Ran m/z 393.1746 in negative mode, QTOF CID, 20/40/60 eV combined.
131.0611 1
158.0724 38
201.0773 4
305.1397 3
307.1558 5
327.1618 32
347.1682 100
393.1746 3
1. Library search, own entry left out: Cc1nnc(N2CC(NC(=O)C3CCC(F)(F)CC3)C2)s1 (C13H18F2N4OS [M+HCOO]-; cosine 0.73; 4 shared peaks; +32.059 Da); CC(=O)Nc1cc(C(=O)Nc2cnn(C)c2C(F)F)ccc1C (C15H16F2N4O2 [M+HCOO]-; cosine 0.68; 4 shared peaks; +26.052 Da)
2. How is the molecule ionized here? [M+HCOO]-
3. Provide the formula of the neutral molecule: C18H22F2N4O
4. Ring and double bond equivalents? 9
5. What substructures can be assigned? amide, pyridine, pyrazole
6. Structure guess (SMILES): Cn1cc(-c2cncc(C(=O)NCCC3CCC(F)(F)CC3)c2)cn1
